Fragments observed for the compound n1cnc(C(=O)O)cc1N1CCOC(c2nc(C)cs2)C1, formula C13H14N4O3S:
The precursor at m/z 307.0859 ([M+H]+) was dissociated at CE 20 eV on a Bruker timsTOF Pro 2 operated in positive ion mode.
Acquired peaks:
```text
(122.072, 7)
(150.067, 6)
(164.082, 5)
(167.065, 6)
(192.060, 5)
(234.070, 9)
(263.097, 100)
(307.087, 86)
```
